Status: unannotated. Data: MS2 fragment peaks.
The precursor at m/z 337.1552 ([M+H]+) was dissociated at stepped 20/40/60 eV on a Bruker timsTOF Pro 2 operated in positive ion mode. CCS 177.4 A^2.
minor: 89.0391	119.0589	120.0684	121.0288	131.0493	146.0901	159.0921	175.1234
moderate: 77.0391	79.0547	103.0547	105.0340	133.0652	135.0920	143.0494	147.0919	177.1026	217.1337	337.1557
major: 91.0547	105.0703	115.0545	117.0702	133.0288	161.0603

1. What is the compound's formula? C20H20N2O3
2. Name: 5-(2-cyclopropoxybenzoyl)-1-methyl-2,3,4,5-tetrahydro-1H-1,5-benzodiazepin-2-one
3. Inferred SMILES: CN1C(=O)CCN(C(=O)c2ccccc2OC2CC2)c2ccccc21
